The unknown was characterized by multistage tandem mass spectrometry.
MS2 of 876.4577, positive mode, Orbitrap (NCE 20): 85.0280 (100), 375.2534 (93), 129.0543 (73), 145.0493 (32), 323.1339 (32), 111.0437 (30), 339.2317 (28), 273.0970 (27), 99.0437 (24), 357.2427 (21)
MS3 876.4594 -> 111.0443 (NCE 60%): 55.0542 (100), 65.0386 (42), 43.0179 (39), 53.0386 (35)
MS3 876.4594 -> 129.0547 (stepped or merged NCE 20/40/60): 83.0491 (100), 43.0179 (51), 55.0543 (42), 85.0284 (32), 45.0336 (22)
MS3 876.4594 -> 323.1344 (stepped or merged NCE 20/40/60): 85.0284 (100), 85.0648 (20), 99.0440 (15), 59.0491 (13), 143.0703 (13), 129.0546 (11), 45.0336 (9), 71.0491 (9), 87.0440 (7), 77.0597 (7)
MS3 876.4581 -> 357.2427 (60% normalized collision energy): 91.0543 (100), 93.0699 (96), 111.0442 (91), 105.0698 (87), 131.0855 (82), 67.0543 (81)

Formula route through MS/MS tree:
C42H70NO18+ -(C36H63NO16)-> C6H7O2+
C42H70NO18+ -(C36H61NO15)-> C6H9O3+
C42H70NO18+ -(C29H47NO9)-> C13H23O9+
C42H70NO18+ -(C19H37NO15)-> C23H33O3+
Name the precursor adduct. [M+NH4]+. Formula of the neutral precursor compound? C42H66O18. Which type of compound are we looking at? Lipids and lipid-like molecules > Steroids and steroid derivatives > Steroid lactones. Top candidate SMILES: COC1C(O)C(OC2CCC3(C)C(CCC4C3CCC3(C)C(C5=CC(=O)OC5)CCC43O)C2)OC(C)C1OC1OC(COC2OC(CO)C(O)C(O)C2O)C(O)C(O)C1O. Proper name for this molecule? Thevetin B.
